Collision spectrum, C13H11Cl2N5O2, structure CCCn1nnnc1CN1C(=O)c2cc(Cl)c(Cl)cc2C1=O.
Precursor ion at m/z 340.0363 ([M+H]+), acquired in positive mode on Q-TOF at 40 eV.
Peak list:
197.9511 (90, C8H2Cl2NO+), 200.9506 (90, C8H3Cl2O2+), 215.9617 (70, C8H4Cl2NO2+), 227.9616 (999, C9H4Cl2NO2+)
CCS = 173.0
